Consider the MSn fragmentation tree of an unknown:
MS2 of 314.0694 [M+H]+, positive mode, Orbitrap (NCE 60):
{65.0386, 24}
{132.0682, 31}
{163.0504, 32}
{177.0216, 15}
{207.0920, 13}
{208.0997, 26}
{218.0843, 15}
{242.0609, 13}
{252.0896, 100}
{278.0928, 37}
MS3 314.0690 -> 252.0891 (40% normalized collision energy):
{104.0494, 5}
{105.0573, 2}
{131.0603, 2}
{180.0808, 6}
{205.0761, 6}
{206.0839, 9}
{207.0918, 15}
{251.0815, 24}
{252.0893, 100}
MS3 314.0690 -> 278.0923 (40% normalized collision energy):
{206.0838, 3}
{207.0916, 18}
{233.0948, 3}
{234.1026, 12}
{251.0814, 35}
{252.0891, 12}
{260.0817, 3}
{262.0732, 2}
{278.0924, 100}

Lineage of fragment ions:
C16H13ClN3O2+ -(ClH)-> C16H12N3O2+
{"formula": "C16H12ClN3O2", "class": "Pyrazoles", "smiles": "Nc1c(-c2ccc(Cl)cc2)cnn1-c1ccc(C(=O)O)cc1"}
